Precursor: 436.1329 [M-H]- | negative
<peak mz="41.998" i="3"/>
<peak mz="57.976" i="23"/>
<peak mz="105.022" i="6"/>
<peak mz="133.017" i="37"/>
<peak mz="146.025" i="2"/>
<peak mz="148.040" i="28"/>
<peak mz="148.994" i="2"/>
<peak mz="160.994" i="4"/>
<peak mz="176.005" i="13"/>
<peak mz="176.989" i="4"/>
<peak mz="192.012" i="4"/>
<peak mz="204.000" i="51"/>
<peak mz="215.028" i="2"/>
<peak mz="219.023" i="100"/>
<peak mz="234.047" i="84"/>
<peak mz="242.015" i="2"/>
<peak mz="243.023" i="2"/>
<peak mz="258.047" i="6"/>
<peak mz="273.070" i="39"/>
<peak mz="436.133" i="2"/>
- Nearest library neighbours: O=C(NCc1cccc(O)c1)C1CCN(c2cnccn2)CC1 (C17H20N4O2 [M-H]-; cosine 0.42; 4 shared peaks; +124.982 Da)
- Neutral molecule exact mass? 437.1409
- Which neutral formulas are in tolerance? C11H23F4N9OS2 (-0.3 ppm), C13H27ClF2N5O5P (-1.1 ppm), C23H23N3O4S (-1.7 ppm), C12H28N3O12P (-2.0 ppm), C13H18F3N9O5 (+4.3 ppm); 108 CHNOPSFCl formulas within 5 ppm
- Deduce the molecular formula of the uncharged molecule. C23H23N3O4S
- Class-specific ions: 41.998 = cyanate
- Name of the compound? 2-[6-(3,4-DIMETHOXYPHENYL)IMIDAZO[2,1-B][1,3]THIAZOL-3-YL]-N-(2-ETHOXYPHENYL)ACETAMIDE
- Structural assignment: CCOc1ccccc1NC(=O)Cc1csc2nc(-c3ccc(OC)c(OC)c3)cn12
- Instrument: Orbitrap ID-X, MSn scans merged into one pseudo-MS2
- Energy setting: NCE 20/30/40/60 merged
